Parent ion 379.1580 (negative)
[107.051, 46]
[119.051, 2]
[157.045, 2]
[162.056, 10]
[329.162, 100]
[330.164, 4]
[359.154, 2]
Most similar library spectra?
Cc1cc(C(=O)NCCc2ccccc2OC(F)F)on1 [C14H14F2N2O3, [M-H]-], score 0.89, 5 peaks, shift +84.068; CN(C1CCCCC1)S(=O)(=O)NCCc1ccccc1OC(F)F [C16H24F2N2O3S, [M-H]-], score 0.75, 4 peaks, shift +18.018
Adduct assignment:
[M-H]-
MONOISOTOPIC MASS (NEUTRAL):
380.1660
Proposed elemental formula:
C18H22F2N4O3
Which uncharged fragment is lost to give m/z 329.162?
CF2
Tentative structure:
c1cccc(CCNC(=O)N2CCC(c3nc(C)no3)CC2)c1OC(F)F
Instrument:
Bruker timsTOF Pro 2
Collision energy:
stepped 20/40/60 eV
Collision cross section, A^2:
186.0
